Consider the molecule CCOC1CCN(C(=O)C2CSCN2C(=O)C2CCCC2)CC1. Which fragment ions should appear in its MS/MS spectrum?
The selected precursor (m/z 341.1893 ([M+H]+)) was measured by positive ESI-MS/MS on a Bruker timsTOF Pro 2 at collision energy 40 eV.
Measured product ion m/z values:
69.0705 287 C5H9+
84.0813 196 C5H10N+
88.0221 999 C3H6NS+
97.0653 927 C6H9O+
130.1234 255 C7H16NO+
142.1233 69 C8H16NO+
166.0865 97 C9H12NO2+
184.0799 148 C9H14NOS+
212.0739 43 C10H14NO2S+
245.1323 78 C11H21N2O2S+
CCS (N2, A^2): 181.9
